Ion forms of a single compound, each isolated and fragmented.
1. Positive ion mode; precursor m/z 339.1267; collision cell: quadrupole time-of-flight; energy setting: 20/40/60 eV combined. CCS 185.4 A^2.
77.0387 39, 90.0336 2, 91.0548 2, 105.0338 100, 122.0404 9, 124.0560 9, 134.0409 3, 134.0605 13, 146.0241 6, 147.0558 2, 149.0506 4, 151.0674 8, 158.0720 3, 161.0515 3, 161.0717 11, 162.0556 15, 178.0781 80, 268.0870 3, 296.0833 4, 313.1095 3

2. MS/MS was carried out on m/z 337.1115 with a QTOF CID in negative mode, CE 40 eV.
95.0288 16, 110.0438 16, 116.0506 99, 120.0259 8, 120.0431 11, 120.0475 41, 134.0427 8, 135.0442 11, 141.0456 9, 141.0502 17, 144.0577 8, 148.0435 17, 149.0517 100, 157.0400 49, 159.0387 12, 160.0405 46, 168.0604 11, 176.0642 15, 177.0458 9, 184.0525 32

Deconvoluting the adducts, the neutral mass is 338.1194 from 339.1267 as [M+H]+; 338.1188 from 337.1115 as [M-H]-.
Q: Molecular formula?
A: C18H15FN4O2
Q: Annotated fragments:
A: from the [M-H]- precursor, 176.0642 C9H7FN3-; 160.0405 C9H6NO2-; 157.0400 C9H5N2O-; 116.0506 C8H6N-; 95.0288 C6H4F-
Q: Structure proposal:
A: O=C(CNC(=O)c1ccccc1)Nc1cnn(-c2ccccc2F)c1
